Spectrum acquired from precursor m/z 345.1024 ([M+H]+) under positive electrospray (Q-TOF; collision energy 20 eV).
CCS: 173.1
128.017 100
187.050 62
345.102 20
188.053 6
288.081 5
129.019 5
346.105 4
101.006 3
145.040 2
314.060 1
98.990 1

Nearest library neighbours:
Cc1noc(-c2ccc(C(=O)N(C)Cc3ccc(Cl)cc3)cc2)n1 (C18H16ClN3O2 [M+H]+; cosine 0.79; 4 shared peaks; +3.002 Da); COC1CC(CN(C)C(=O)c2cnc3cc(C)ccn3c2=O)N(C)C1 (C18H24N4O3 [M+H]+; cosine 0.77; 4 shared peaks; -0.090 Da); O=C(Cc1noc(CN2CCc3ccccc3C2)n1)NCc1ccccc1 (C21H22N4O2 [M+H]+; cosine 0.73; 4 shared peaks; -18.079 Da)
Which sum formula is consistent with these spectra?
C16H16N4O3S
Structure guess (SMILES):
COc1nscc1CN(C)C(=O)c1c(-c2ccccn2)noc1C
